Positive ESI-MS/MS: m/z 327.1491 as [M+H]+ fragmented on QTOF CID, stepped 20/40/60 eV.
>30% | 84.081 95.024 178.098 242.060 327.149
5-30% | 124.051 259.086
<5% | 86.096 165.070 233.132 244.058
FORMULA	C14H22N4O3S
SMILES	O=C(c1cc[nH]n1)N1CCCC(S(=O)(=O)NC2CCCC2)C1
